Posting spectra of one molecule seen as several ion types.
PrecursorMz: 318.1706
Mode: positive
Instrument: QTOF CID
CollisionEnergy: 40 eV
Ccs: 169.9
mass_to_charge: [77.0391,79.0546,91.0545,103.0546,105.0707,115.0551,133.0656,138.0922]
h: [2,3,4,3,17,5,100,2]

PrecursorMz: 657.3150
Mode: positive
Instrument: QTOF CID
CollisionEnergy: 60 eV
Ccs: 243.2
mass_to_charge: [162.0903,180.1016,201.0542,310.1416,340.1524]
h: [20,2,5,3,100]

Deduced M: 317.1633 from 318.1706 as [M+H]+; 317.1629 from 657.3150 as [2M+Na]+.
formula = C18H23NO4
fragments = from the [M+H]+ precursor, 133.0656 C9H9O+; 115.0551 C9H7+; 105.0707 C8H9+; 91.0545 C7H7+
smiles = O=C(O)CCC1CCCCN1C(=O)C1OCCc2ccccc21
name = 3-[1-(3,4-dihydro-1H-2-benzopyran-1-carbonyl)piperidin-2-yl]propanoic acid
